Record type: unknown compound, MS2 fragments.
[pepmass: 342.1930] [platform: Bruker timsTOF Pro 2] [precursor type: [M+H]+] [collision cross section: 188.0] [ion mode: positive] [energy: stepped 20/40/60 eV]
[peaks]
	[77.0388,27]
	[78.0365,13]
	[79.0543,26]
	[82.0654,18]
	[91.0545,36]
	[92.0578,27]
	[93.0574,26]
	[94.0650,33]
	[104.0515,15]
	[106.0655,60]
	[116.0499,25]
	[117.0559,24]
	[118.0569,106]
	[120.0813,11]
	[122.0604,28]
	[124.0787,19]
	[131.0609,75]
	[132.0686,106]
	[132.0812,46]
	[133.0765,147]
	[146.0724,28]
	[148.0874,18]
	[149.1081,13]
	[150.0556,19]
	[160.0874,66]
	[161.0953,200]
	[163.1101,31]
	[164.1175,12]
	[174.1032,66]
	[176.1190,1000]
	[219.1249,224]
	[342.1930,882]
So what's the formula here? C18H23N5O2
Assigned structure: Cc1nc(C2CC2)oc1C(=O)N1CCCC1c1ccc(N(C)C)nn1
